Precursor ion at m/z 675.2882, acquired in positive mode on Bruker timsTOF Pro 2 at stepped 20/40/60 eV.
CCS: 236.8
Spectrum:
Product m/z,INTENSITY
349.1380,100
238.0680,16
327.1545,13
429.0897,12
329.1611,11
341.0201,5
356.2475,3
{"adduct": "[2M+Na]+", "formula": "C16H18N6O2", "rdbe": "11"}
